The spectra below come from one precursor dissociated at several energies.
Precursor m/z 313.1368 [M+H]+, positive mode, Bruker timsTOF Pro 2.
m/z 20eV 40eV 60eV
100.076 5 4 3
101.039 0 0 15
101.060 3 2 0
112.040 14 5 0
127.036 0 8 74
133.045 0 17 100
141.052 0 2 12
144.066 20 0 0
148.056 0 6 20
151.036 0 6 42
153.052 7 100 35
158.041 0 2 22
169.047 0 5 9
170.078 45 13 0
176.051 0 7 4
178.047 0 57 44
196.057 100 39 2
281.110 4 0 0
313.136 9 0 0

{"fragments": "196.057 C10H8F2NO+, 178.047 C10H6F2N+, 170.078 C9H10F2N+, 153.052 C9H7F2+, 151.036 C9H5F2+, 144.066 C6H10NO3+, 141.052 C8H7F2+, 127.036 C7H5F2+", "formula": "C15H18F2N2O3", "smiles": "N(CCCC(=O)OC)C(=O)N1CCc2c(F)ccc(F)c2C1"}
